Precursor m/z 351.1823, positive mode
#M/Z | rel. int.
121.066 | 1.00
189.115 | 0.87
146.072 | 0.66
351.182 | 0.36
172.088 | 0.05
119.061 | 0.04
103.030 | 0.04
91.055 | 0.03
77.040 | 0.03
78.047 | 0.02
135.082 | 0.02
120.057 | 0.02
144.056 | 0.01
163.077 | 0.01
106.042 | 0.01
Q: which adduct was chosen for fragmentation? [M+H]+
Enter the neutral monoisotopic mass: 350.1743
Formula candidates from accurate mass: C9H25ClF2N8O2 (-1.9 ppm), C20H22N4O2 (+2.1 ppm), C20H30OS2 (+3.5 ppm), C14H24F2N4O4 (-4.4 ppm), C14H26F4O5 (+9.7 ppm); 47 CHNOPSFCl formulas within 10 ppm
Top-ranked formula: C20H22N4O2
Assign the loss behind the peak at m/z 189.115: C10H10O2
What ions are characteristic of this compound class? 121.066 = methoxybenzyl, 91.055 = benzyl/tropylium, 77.040 = phenyl
Identify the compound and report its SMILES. COc1ccc(CCC(=O)N2CCN(c3cc(C#N)ccn3)CC2)cc1
MS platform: Bruker timsTOF Pro 2
Energy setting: stepped 20/40/60 eV
CCS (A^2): 179.5
